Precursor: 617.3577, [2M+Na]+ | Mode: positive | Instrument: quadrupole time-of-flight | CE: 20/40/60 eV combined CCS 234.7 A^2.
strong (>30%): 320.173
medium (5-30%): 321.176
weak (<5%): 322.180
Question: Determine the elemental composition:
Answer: C18H23N3O
Question: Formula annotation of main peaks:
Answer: 320.173 C18H23N3NaO+
